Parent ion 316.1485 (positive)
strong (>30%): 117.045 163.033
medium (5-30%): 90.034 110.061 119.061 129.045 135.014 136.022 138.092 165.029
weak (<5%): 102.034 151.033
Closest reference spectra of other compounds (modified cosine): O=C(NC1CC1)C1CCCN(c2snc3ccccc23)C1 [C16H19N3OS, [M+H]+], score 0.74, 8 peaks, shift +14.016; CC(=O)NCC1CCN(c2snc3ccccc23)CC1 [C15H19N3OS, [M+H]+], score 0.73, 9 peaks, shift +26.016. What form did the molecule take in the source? [M+H]+. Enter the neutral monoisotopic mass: 315.1405. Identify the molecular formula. C17H21N3OS. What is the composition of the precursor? C17H22N3OS+. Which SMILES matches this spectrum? O=C(NC1CCN(c2snc3ccccc23)CC1)C1CCC1. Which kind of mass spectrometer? Bruker timsTOF Pro 2. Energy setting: 60 eV. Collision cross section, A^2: 177.8.
